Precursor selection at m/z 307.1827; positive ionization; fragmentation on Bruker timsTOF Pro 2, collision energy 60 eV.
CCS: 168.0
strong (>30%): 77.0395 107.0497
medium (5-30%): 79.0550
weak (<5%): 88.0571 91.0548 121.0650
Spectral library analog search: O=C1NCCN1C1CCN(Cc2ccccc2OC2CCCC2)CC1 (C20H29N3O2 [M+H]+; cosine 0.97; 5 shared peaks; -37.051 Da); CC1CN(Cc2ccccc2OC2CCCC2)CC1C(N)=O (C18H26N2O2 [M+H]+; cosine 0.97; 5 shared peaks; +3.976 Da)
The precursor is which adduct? [M+H]+
What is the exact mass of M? 306.1744
Possible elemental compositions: C14H24F2N2O3 (-0.2 ppm), C10H23FN8S (+1.2 ppm), C16H28ClFO2 (-2.5 ppm), C17H23FN2O2 (+3.5 ppm), C17H26N2OS (-3.8 ppm); 21 CHNOPSFCl formulas within 10 ppm
Composition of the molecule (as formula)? C17H23FN2O2
Annotate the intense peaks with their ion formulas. 107.0497 C7H7O+
What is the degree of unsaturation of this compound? 7
Predicted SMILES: NC(=O)C1CC(F)CN1Cc1ccccc1OC1CCCC1
